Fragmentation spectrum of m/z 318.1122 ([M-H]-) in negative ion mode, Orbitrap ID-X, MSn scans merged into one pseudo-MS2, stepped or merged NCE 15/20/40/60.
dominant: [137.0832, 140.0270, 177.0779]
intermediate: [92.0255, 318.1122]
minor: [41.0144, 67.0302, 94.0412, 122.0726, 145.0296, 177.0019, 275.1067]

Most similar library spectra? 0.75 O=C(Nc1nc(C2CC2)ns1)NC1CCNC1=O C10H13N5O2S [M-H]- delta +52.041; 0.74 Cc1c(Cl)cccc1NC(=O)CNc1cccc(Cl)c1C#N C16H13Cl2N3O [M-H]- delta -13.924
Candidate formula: C15H18ClN5O
Annotate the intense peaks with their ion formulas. 177.0779 C8H9N4O-, 140.0270 C7H7ClN-, 137.0832 C6H9N4-, 122.0726 C6H8N3-
Enter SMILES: n1ccc(CNC(=O)Nc2ccc(C)c(Cl)c2)nc1N(C)C
